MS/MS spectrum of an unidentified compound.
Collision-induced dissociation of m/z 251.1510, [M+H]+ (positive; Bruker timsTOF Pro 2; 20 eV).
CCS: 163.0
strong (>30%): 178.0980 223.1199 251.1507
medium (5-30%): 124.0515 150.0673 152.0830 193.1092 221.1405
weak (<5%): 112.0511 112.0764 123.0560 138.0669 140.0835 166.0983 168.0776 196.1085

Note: [M+H]+ assumed; M = 251.1510 - 1.0073 = 250.1437 Da.
A 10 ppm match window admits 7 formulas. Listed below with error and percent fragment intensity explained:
C9H19FN4O3 -1.6 ppm, 43%
C12H18N4O2 +3.0 ppm, 100%
C12H26OS2 +4.9 ppm, 39%
C7H19ClN8 +6.4 ppm, 85%
Alternative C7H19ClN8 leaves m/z 221.1405 unexplained; C12H18N4O2 annotates it as C11H17N4O+.
The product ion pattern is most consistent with C12H18N4O2 (mass error +3.0 ppm, RDBE 6).
How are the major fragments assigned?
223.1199 C10H15N4O2+, loss of ethylene (C2H4)
221.1405 C11H17N4O+, loss of formaldehyde (CH2O)
193.1092 C9H13N4O+, loss of C3H6O
178.0980 C9H12N3O+, loss of C3H7NO
152.0830 C7H10N3O+, loss of C5H9NO
150.0673 C7H8N3O+, loss of C5H11NO
124.0515 C5H6N3O+, loss of C7H13NO
Fragment-to-structure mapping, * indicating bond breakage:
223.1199 *Oc1cc(N2CC(NC3COC3)C2)ncn1
193.1092 *NC1CN(c2cc(OCC)ncn2)C1
178.0980 *C1CN(c2cc(OCC)ncn2)C1
Note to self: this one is CCOc1cc(N2CC(NC3COC3)C2)ncn1, C12H18N4O2.
